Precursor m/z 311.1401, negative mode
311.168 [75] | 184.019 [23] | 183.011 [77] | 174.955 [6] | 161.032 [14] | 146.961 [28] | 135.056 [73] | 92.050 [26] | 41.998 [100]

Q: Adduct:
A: [M-H]-
Q: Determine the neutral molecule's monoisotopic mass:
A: 312.1474
Q: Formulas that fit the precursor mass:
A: C18H20N2O3 (-0.1 ppm), C9H22FN6O3P (-0.4 ppm), C10H24N4O5S (+2.0 ppm); 18 CHNOPSFCl formulas within 5 ppm
Q: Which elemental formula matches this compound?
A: C18H20N2O3
Q: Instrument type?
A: Orbitrap ID-X
Q: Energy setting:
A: NCE 45%
